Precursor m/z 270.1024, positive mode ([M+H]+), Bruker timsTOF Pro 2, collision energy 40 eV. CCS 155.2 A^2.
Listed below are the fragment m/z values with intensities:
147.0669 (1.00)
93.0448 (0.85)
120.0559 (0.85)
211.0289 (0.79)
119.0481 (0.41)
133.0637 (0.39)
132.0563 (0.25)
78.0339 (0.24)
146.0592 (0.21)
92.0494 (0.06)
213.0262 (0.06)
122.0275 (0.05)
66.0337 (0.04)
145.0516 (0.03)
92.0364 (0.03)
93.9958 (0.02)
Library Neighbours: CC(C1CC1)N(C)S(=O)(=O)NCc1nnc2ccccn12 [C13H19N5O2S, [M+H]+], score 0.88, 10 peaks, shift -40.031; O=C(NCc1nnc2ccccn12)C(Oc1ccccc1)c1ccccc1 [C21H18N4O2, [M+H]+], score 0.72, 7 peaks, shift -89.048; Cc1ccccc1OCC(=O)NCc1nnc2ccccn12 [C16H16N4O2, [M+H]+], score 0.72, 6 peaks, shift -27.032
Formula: C10H15N5O2S
Rdbe: 6
Smiles: CCN(C)S(=O)(=O)NCc1nnc2ccccn12
